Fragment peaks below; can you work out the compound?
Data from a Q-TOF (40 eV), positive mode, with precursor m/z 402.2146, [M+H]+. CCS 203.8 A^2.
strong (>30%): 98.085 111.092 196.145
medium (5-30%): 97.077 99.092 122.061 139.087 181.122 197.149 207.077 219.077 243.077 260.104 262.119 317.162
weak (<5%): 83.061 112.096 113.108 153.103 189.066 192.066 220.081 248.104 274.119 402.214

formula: C20H27N5O4
smiles: COc1cc2nc(CN3CCN(CC(=O)NC4CC4)CC3)[nH]c(=O)c2cc1OC
